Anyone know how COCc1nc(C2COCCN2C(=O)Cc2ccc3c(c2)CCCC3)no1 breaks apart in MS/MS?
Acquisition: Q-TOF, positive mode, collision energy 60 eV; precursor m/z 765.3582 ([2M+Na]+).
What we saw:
below 5%: m/z 258.148
5-30%: m/z 86.060 137.032 145.102 280.130
above 30% of base peak: m/z 394.174
Collision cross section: 266.6
